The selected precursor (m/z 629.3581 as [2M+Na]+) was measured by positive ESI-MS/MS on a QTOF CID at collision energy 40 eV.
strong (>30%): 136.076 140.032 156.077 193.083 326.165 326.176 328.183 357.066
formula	C18H25NO3
precursor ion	C36H50N2NaO6+
fragments	193.083 C9H14NaO3+, 156.077 C9H11NNa+, 136.076 C8H10NO+
smiles	N1(C(=O)C(C)(CC(=O)O)CC(C)C)CCC1c1ccccc1
